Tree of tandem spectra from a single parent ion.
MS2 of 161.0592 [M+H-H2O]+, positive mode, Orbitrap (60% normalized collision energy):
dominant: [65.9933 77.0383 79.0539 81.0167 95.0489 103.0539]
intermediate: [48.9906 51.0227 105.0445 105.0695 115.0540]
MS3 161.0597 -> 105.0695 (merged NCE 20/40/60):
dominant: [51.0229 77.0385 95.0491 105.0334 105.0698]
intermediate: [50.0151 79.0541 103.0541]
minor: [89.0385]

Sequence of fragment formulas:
C10H9O2+ -(C2O2)-> C8H9+
1. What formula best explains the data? C10H10O3
2. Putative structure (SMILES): CC1COc2c(C(=O)O)cccc21
